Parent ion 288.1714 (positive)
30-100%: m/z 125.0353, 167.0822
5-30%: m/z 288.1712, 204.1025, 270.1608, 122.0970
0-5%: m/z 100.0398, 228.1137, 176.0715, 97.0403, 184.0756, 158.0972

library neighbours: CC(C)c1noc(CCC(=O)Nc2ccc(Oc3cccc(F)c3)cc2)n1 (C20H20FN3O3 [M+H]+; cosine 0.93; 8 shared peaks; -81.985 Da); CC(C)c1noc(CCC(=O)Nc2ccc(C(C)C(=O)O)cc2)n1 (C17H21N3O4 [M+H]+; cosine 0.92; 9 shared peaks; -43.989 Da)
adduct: [M+H]+
formula: C16H21N3O2
precursor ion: C16H22N3O2+
fragments: 270.1608 C16H20N3O+; 167.0822 C8H11N2O2+; 125.0353 C5H5N2O2+; 122.0970 C8H12N+
smiles: c1ccc(CC)c(NC(=O)CCc2nc(C(C)C)no2)c1
name: N-(2-ethylphenyl)-3-[3-(propan-2-yl)-1,2,4-oxadiazol-5-yl]propanamide
instrument: Bruker timsTOF Pro 2
collision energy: 20 eV
ccs: 171.9
